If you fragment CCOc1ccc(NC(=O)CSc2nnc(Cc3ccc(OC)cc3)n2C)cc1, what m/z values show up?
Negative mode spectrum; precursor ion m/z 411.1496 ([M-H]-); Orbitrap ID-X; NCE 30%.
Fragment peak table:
INTENSE, 30-100%: 234.071 [C11H12N3OS-]
MODERATE, 5-30%: 233.063; 308.128; 337.168
FAINT, 0-5%: 134.025 [C7H4NO2-]; 179.004; 208.044 [C10H10NO2S-]
